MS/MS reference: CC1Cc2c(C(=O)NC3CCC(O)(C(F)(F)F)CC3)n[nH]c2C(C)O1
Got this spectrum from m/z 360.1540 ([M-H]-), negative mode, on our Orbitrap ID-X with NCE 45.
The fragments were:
41.9981 217
68.9953 298
107.0611 989
150.0668 74
151.0873 351
168.0772 56
246.1250 999
290.1515 757
